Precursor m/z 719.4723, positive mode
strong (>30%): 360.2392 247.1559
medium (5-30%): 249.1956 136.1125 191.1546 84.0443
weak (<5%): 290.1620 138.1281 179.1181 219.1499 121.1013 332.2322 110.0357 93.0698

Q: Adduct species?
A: [2M+H]+
Q: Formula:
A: C19H29N5O2
Q: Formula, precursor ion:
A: C38H59N10O4+
Q: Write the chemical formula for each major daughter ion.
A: 360.2392 C19H30N5O2+; 249.1956 C15H25N2O+; 247.1559 C13H19N4O+; 191.1546 C12H19N2+; 136.1125 C9H14N+
Q: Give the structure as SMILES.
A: Cc1n[nH]nc1C(=O)N1CCCC2C(NC(=O)CC3(C)CC3)C(C)(C)C21
Q: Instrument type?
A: Bruker timsTOF Pro 2
Q: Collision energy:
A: stepped 20/40/60 eV
Q: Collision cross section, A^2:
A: 277.0
